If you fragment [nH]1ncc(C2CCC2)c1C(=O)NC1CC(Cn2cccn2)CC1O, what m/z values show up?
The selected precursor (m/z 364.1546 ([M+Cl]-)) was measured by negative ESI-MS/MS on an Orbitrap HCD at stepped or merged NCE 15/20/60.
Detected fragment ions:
Tall, over 30%: 93.0453, 328.1777, 364.1543
Medium, 5 to 30%: 41.9981, 66.0344, 121.0766
Short, up to 5%: 67.0297, 300.1464
